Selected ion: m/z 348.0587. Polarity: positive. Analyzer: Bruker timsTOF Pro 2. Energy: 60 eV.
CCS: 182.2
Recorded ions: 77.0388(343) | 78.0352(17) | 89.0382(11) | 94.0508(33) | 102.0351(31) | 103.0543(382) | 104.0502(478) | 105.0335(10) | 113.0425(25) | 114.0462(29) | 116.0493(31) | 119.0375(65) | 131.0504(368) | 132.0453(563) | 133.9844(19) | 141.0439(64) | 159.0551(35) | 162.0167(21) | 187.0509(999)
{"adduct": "[M+H]+", "neutral_mass": "347.0511", "precursor_ion": "C14H14N5O2S2+", "fragments": "187.0509 C10H7N2O2+, 159.0551 C9H7N2O+, 77.0388 C6H5+", "diagnostic_ions": "77.0388 = phenyl", "formula": "C14H13N5O2S2", "smiles": "CCSc1nnc(NC(=O)c2cc(-c3ccccc3O)n[nH]2)s1"}
